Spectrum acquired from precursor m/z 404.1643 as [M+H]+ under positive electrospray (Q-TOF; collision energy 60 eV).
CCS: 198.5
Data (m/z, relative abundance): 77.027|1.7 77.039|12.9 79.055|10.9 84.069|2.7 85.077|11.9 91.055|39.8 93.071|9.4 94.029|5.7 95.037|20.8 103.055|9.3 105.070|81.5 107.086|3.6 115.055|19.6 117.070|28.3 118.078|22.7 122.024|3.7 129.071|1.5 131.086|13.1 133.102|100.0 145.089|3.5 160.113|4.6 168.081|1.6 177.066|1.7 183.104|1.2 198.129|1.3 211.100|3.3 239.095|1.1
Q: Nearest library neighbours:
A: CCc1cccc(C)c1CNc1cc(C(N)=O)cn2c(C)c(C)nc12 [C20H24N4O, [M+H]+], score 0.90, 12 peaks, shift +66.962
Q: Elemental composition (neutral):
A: C20H25N3O4S
Q: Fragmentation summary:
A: 133.102 C10H13+, 131.086 C10H11+, 118.078 C9H10+, 117.070 C9H9+, 115.055 C9H7+, 95.037 C5H5NO+, 85.077 C4H9N2+, 77.039 C6H5+
Q: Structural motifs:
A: amide; sulfonamide; benzene ring; pyridine; piperazine
Q: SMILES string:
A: Cc1cc(C)c(C)c(S(=O)(=O)N2CCN(C(=O)c3cc[nH]c(=O)c3)CC2)c1C
